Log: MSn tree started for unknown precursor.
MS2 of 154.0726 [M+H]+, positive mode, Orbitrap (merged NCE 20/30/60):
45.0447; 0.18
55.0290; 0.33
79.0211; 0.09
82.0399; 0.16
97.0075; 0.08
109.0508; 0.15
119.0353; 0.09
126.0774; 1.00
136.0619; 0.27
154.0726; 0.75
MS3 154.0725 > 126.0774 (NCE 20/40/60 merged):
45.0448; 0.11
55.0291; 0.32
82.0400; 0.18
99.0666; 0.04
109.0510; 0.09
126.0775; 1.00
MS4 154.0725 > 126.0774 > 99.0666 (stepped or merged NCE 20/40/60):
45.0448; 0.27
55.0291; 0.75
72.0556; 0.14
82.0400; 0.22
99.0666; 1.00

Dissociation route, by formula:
C5H8N5O+ -(CO)-> C4H8N5+ -(CHN)-> C3H7N4+
- Formula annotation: C5H7N5O
- Suggested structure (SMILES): Nc1ncnc(N)c1NC=O
- Title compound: FAPy-adenine
